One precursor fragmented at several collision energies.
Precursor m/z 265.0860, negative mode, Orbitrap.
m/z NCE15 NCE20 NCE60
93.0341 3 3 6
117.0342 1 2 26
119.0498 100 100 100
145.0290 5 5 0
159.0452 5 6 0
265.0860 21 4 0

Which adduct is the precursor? [M-H]-. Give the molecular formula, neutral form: C17H14O3. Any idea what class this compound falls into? Phenylpropanoids and polyketides > Cinnamic acids and derivatives > Hydroxycinnamic acids and derivatives. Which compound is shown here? 2-HBA. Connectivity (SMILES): O=C(C=Cc1ccccc1O)C=Cc1ccccc1O.
